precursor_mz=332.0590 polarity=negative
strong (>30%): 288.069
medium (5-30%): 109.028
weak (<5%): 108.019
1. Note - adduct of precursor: [M-H]-
2. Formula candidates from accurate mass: C10H13F5N3O2P (-0.8 ppm), C16H15NO5S (-2.5 ppm), C11H10F3N5O4 (-6.6 ppm), C10H13FN5O5P (+7.3 ppm), C7H18Cl2N7O2P (+7.8 ppm); 77 CHNOPSFCl formulas within 10 ppm
3. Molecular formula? C16H15NO5S
4. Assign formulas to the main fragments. 109.028 C6H5O2-
5. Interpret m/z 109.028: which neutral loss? C10H9NO3S
6. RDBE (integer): 10
7. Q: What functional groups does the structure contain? carboxylic acid, amide, benzene ring, thiophene
8. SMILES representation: CN(CC1COc2ccccc2O1)C(=O)c1ccc(C(=O)O)s1
9. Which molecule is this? 5-{[(2,3-dihydro-1,4-benzodioxin-2-yl)methyl](methyl)carbamoyl}thiophene-2-carboxylic acid
10. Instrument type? Bruker timsTOF Pro 2
11. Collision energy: 20/40/60 eV combined
12. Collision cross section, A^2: 208.0
